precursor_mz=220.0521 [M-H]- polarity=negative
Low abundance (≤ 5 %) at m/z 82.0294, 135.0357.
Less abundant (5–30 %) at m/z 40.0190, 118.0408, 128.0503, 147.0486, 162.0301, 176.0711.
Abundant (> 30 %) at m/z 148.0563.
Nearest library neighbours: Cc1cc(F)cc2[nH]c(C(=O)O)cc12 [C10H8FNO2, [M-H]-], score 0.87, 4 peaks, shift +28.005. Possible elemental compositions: C7H12ClF4N (-0.3 ppm), C5H9ClFN7 (+0.8 ppm), C13H7N3O (+2.1 ppm), C10H8FN3O2 (-3.1 ppm). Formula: C10H8FN3O2. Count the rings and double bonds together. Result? 8. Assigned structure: Cc1cc(F)cc(-n2cc(C(=O)O)nn2)c1. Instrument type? Orbitrap ID-X, MSn scans merged into one pseudo-MS2. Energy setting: merged NCE 20/30/40/60.
